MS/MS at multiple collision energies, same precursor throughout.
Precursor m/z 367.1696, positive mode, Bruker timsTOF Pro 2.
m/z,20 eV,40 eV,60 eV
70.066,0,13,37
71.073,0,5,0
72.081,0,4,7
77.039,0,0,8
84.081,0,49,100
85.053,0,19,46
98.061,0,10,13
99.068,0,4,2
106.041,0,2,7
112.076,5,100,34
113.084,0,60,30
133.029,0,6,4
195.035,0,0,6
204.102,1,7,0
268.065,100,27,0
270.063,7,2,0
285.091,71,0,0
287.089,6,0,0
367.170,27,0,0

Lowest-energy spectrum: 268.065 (C12H14NO4S+) on top. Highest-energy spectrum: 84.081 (C5H10N+) on top.
Question: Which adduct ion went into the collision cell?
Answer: [M+H]+
Question: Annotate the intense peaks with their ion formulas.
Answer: 285.091 C12H17N2O4S+, 268.065 C12H14NO4S+, 113.084 C6H11NO+, 112.076 C6H10NO+, 98.061 C5H8NO+, 85.053 C4H7NO+, 84.081 C5H10N+, 70.066 C4H8N+
Question: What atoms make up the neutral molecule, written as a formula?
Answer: C18H26N2O4S
Question: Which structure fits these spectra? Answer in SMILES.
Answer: O=C(COc1ccc(S(=O)(=O)NC2CCCCC2)cc1)N1CCCC1
